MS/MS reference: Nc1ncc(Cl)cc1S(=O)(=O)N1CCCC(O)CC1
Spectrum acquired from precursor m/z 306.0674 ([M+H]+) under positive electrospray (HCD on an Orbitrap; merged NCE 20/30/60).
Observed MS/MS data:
44.0496 0.15 C2H6N+ | 81.0699 0.24 C6H9+ | 84.0808 0.17 C5H10N+ | 85.0649 0.15 C5H9O+ | 92.0372 0.16 C5H4N2+ | 96.0808 0.49 C6H10N+ | 98.0965 0.30 C6H12N+ | 114.0914 1.00 C6H12NO+ | 127.0062 0.54 C5H4ClN2+ | 208.9785 0.21 | 288.0572 0.43 C11H15ClN3O2S+ | 306.0675 0.49 C11H17ClN3O3S+
